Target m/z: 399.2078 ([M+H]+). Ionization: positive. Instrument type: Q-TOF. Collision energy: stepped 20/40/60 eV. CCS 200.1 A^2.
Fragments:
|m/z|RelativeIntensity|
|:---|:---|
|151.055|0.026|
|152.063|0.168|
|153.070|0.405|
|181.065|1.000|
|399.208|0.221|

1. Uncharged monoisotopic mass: 398.1994
2. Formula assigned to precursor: C26H27N2O2+
3. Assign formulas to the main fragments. 181.065 C13H9O+, 153.070 C12H9+, 152.063 C12H8+
4. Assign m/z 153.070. C12H9+
5. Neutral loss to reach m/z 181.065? C13H18N2O
6. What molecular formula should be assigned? C26H26N2O2
7. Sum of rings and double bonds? 15
8. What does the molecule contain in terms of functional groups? amide, benzene ring, piperidine
9. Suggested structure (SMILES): O=C(NCc1ccccc1)C1CCN(C(=O)c2ccccc2-c2ccccc2)CC1
